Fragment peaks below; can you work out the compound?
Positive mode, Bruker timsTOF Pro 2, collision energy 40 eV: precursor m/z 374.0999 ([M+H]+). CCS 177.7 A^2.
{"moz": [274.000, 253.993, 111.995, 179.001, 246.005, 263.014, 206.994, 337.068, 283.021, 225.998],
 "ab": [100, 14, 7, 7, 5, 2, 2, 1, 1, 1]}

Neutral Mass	373.0917
Precursor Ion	C15H16ClF3N5O+
Fragments	274.000 C10H4ClF3N3O+, 253.993 C10H3ClF2N3O+, 111.995 C5H3ClN+
Formula	C15H15ClF3N5O
Rdbe	9
Groups	amide; primary amine; pyridine; piperidine; pyrazole; trifluoromethyl; aryl chloride
Name	1-[1-(3-chloropyridin-2-yl)-5-(trifluoromethyl)-1H-pyrazole-4-carbonyl]piperidin-4-amine
Smiles	NC1CCN(C(=O)c2cnn(-c3ncccc3Cl)c2C(F)(F)F)CC1
